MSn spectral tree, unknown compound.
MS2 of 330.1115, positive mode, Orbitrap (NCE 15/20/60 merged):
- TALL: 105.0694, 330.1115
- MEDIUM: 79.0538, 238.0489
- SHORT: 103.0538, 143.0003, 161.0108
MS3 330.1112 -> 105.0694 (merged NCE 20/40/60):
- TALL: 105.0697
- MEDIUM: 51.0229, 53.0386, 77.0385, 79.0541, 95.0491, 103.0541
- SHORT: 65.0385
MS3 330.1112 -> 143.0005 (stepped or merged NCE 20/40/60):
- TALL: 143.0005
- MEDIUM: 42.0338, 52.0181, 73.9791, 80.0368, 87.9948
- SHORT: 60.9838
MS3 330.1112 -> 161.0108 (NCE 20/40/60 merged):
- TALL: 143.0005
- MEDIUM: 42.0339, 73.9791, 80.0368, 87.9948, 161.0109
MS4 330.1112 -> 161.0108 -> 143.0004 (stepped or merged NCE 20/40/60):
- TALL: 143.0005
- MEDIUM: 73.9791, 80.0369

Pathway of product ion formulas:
C16H17ClN5O+ -(C8H8ClN5O)-> C8H9+
C16H17ClN5O+ -(C11H13N3)-> C5H4ClN2O+
Q: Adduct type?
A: [M+H]+
Q: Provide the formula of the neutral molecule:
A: C16H16ClN5O
Q: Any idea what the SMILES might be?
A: Cc1ccccc1Cn1cc(NC(=O)c2nn(C)cc2Cl)cn1
